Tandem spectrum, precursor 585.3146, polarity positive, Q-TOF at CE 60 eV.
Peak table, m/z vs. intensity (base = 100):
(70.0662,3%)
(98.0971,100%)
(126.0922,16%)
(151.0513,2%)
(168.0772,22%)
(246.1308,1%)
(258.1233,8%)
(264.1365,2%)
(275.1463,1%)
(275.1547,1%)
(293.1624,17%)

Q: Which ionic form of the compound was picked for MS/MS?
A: [2M+H]+
Q: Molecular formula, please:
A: C14H20N4O3
Q: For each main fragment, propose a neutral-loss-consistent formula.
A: 293.1624 C14H21N4O3+; 258.1233 C14H16N3O2+; 168.0772 C7H10N3O2+; 126.0922 C7H12NO+; 98.0971 C6H12N+; 70.0662 C4H8N+
Q: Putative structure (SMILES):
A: c1(C(N)=O)cc(NC(=O)C2(C)CCCNC2)cnc1OC
Q: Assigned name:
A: 2-methoxy-5-(3-methylpiperidine-3-amido)pyridine-3-carboxamide
